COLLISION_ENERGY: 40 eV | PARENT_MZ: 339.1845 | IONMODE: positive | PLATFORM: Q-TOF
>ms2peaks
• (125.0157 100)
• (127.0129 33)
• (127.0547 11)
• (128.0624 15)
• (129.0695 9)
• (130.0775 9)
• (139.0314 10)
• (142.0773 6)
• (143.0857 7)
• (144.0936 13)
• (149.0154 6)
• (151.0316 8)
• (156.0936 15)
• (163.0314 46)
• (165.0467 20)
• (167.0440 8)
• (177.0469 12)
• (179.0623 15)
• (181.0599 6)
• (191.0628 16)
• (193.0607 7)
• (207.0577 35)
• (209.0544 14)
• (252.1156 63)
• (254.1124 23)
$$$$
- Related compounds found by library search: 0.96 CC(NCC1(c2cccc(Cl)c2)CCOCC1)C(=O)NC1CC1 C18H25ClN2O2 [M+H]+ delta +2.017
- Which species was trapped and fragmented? [M+H]+
- State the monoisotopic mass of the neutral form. 338.1761
- Predicted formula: C18H27ClN2O2
- Main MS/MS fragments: 252.1156 C14H19ClNO+, 207.0577 C12H12ClO+, 165.0467 C10H10Cl+, 163.0314 C10H8Cl+, 125.0157 C7H6Cl+
- Sum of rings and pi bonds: 6
- What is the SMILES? CCCNC(=O)C(C)NCC1(c2cccc(Cl)c2)CCOCC1
